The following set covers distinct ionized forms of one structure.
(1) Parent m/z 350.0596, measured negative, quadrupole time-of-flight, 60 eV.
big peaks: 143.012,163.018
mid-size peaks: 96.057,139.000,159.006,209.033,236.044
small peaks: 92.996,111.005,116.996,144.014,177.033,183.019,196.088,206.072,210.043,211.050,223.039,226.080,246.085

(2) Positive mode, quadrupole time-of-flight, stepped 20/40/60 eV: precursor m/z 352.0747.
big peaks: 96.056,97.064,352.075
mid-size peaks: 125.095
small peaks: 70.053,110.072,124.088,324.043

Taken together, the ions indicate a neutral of 351.0669 from 350.0596 as [M-H]-; 351.0674 from 352.0747 as [M+H]+.
formula	C13H13F4N3O2S
fragments	from the [M-H]- precursor, 143.012 C7H2F3-, 96.057 C4H6N3-
smiles	CCn1ncc(C)c1NS(=O)(=O)c1ccc(C(F)(F)F)cc1F
